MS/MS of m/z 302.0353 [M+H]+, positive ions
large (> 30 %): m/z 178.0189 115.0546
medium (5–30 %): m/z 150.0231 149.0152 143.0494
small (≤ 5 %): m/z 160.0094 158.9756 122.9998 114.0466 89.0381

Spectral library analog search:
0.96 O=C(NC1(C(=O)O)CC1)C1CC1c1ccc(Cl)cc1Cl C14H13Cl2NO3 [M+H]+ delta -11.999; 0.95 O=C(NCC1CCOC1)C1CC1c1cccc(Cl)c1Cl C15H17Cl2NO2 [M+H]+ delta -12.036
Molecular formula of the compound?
C13H13Cl2NO3
What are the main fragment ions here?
160.0094 C10H5Cl+, 158.9756 C7H5Cl2+, 150.0231 C9H7Cl+, 149.0152 C9H6Cl+, 143.0494 C10H7O+, 115.0546 C9H7+
Give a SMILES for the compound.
O=C(O)CCNC(=O)C1CC1c1cccc(Cl)c1Cl
Which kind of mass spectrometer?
Bruker timsTOF Pro 2
Collision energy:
60 eV
CCS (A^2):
165.8
